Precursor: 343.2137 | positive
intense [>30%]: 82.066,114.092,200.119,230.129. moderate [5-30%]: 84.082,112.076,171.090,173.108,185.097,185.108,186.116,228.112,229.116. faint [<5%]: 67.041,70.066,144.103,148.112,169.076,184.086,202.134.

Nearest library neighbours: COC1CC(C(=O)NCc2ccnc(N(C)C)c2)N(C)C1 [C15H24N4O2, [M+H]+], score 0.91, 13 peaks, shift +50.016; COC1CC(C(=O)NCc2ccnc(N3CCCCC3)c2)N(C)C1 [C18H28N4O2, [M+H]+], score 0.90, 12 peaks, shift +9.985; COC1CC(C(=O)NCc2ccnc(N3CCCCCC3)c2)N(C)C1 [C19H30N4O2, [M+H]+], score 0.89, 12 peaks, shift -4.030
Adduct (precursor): [M+H]+
Which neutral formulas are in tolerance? C14H29F3N4S (-0.2 ppm), C12H26N10S (+0.5 ppm), C19H26N4O2 (+2.5 ppm), C9H24F2N10O2 (+3.6 ppm), C9H30N10S2 (-9.4 ppm); 33 CHNOPSFCl formulas within 10 ppm
Formula: C19H26N4O2
Molecular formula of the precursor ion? C19H27N4O2+
Structural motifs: amide, methoxy, tertiary amine, benzene ring, pyridine, pyrrolidine
Deduced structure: COC1CC(C(=O)NCc2cc(N(C)C)nc3ccccc23)N(C)C1
Instrument: Bruker timsTOF Pro 2
Which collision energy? 40 eV
CCS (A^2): 260.2
